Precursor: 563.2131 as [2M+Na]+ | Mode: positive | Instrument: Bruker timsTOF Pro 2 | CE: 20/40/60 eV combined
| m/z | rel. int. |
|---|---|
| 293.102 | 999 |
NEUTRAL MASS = 270.1117
FORMULA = C14H14N4O2
FRAGMENTS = 293.102 C14H14N4NaO2+
